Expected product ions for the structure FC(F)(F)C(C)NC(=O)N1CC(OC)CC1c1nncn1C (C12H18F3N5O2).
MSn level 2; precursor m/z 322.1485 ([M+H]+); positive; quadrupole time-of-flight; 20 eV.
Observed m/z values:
# Large (above 30% of base peak)
84.056 [C3H6N3+]	100.076 [C5H10NO+]	183.125	322.149 [C12H19F3N5O2+]
# Medium (5-30%)
68.050 [C4H6N+]	239.100 [C9H14F3N2O2+]
# Small (below 5%)
209.104 [C9H13N4O2+]
